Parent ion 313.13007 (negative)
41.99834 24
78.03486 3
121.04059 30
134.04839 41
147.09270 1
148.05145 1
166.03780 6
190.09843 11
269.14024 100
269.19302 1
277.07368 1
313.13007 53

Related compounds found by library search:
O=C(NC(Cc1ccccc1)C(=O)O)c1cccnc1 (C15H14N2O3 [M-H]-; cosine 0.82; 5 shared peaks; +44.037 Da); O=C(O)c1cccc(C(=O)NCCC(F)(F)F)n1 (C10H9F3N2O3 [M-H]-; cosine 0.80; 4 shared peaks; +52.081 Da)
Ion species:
[M-H]-
Which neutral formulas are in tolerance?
C16H18N4O3 (-1.7 ppm), C16H21ClF2N2 (+3.9 ppm), C9H24ClN6O2P (-4.3 ppm), C10H24Cl2N6O (-4.8 ppm); 22 CHNOPSFCl formulas within 5 ppm
Which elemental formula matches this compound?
C16H18N4O3
Which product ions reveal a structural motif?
41.99834 = cyanate
Which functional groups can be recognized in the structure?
carboxylic acid, amide, pyridine, piperidine, pyrazole
Please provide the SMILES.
Cn1cc(C2CC(C(=O)O)CN(C(=O)c3ccncc3)C2)cn1
Instrument:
Orbitrap ID-X, MSn scans merged into one pseudo-MS2
Energy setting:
NCE 20/30/40/60 merged
